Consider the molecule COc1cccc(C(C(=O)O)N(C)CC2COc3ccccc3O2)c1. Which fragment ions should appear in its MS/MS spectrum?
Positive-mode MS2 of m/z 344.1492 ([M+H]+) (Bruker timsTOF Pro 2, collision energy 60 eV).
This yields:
77.0391 50
79.0548 10
81.0704 4
91.0545 8
94.0418 71
107.0495 6
109.0652 100
121.0288 5
123.0442 5
137.0604 8
